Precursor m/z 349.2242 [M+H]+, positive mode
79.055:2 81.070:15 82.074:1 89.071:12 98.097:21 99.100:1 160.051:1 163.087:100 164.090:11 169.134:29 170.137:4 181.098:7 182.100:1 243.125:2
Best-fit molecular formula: C18H28N4O3. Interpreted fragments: 169.134 C9H17N2O+, 163.087 C9H11N2O+, 98.097 C6H12N+. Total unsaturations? 7. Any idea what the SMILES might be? CCNC(=O)NC1CCC(OC(=O)c2nc(C)n3c2CCCC3)CC1. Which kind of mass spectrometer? Bruker timsTOF Pro 2. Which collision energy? 40 eV. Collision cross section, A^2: 185.7.
